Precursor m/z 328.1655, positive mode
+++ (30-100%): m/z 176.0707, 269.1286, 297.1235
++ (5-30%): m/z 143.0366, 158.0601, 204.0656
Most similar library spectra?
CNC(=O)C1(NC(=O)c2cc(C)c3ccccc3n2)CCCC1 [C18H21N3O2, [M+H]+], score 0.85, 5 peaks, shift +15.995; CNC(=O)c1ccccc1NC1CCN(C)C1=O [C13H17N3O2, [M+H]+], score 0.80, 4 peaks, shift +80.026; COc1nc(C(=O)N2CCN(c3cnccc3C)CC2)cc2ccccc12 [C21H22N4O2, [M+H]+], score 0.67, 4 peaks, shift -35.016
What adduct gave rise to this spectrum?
[M+H]+
Which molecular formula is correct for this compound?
C18H21N3O3
Can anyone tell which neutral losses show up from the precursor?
CH5N (methylamine) to 297.1235
Structure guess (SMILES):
CNC(=O)C1(NC(=O)c2cc3ccccc3c(OC)n2)CCCC1
Instrument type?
Orbitrap ID-X
CE:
stepped or merged NCE 15/20/60
